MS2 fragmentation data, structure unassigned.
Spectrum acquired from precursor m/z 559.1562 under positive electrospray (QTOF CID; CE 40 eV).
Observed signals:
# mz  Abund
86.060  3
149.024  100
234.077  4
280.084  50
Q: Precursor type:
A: [2M+H]+
Q: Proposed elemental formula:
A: C13H13NO6
Q: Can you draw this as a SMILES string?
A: C1(C(=O)O)CN(C(=O)c2cccc3c2OCO3)CCO1
